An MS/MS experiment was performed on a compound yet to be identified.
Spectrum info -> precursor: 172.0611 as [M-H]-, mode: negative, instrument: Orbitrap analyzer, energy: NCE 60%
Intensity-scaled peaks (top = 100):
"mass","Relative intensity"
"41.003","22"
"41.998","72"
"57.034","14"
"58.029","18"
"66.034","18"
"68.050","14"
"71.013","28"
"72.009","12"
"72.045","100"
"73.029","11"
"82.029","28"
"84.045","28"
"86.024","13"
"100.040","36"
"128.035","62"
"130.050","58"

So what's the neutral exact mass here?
173.0688
Precursor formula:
C7H10NO4-
Interpreted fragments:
130.050 C5H8NO3-, 128.035 C5H6NO3-, 100.040 C4H6NO2-, 72.045 C3H6NO-, 41.998 CNO-
Which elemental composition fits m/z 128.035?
C5H6NO3-
Which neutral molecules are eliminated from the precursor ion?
C2H2O (ketene) to 130.050
Any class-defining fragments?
41.998 = cyanate
Provide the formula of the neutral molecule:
C7H11NO4
Calculate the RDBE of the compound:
3
What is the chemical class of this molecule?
Carboxylic acids and derivatives / Amino acids, peptides, and analogues
Which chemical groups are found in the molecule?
carboxylic acid; amide; alcohol; pyrrolidine
Annotated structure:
CC(=O)N1CC(O)CC1C(=O)O
Identified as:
(2R,4S)-1-acetyl-4-hydroxypyrrolidine-2-carboxylic acid
